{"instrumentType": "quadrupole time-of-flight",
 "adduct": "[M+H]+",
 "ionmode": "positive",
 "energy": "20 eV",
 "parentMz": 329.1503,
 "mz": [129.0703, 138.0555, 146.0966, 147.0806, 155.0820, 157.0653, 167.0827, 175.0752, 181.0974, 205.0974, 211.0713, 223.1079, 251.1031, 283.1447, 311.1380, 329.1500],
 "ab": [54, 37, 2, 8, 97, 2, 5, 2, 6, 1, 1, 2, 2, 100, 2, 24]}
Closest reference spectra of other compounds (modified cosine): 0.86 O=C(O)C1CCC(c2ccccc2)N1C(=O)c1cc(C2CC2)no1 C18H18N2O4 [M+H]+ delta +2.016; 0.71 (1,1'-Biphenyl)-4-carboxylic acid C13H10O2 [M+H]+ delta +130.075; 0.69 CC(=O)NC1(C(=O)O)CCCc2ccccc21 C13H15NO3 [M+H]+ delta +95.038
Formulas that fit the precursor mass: C11H20N8O2S (+0.1 ppm), C19H16N6 (-1.9 ppm), C18H20N2O4 (+2.2 ppm), C14H26ClFO5 (-6.9 ppm), C15H30ClFS2 (-9.5 ppm); 50 CHNOPSFCl formulas within 10 ppm
What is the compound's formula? C18H20N2O4
Ion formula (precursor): C18H21N2O4+
Rings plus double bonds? 10
What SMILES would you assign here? CC(C)c1cc(C(=O)N2C(C(=O)O)CCC2c2ccccc2)no1
